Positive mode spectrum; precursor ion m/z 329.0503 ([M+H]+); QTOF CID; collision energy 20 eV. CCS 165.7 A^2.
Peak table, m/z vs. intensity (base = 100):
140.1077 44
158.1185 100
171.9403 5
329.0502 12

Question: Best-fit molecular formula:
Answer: C13H17BrN2O3
Question: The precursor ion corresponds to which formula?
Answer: C13H18BrN2O3+
Question: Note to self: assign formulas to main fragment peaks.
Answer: 171.9403 C5H3BrNO+, 158.1185 C8H16NO2+, 140.1077 C8H14NO+
Question: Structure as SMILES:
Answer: O=C(O)CCC1CCCCN1C(=O)c1cc(Br)c[nH]1
Question: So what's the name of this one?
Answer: 3-[1-(4-bromo-1H-pyrrole-2-carbonyl)piperidin-2-yl]propanoic acid
